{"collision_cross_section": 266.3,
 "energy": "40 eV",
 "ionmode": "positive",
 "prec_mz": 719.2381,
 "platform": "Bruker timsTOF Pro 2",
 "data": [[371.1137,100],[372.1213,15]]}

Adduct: [2M+Na]+
Formula: C18H21ClN2O3
Precursor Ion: C36H42Cl2N4NaO6+
